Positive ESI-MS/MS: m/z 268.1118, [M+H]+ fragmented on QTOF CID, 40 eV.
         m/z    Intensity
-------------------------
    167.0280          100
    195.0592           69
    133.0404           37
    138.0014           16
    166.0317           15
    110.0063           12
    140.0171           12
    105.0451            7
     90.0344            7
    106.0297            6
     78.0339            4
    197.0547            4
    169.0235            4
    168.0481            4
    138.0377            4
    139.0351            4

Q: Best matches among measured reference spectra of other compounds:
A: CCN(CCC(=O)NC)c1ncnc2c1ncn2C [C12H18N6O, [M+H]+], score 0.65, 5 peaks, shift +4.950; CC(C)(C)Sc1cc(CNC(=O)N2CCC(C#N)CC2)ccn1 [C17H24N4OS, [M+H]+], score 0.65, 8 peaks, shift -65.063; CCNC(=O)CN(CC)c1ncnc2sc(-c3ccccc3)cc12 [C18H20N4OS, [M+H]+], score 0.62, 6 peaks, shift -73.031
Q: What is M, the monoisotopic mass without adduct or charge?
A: 267.1041
Q: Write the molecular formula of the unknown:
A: C12H17N3O2S
Q: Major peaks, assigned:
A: 195.0592 C9H11N2OS+, 167.0280 C7H7N2OS+, 133.0404 C7H5N2O+
Q: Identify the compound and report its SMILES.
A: CCSc1ccc(C(=O)NCC(=O)N(C)C)cn1
